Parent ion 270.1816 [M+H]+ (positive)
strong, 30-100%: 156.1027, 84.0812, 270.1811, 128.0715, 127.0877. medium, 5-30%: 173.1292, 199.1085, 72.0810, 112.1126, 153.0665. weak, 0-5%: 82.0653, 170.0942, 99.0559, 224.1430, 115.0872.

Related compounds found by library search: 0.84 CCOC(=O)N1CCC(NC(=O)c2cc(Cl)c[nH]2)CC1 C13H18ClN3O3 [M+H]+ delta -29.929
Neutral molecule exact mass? 269.1739
Formula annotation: C13H23N3O3
Annotate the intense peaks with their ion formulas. 199.1085 C9H15N2O3+, 173.1292 C8H17N2O2+, 156.1027 C8H14NO2+, 128.0715 C6H10NO2+, 127.0877 C6H11N2O+, 112.1126 C7H14N+, 84.0812 C5H10N+, 72.0810 C4H10N+
Index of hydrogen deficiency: 4
Compound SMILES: CCOC(=O)N1CCC(NC(=O)NCC2CC2)CC1
MS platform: Bruker timsTOF Pro 2
CE: 20/40/60 eV combined
CCS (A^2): 166.4
